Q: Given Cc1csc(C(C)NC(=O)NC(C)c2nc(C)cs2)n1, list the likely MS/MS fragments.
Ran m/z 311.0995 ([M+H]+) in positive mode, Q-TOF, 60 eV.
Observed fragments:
73.011 (29), 100.022 (5, C4H6NS+), 126.038 (100, C6H8NS+), 128.033 (6)
Ion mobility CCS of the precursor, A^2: 169.3
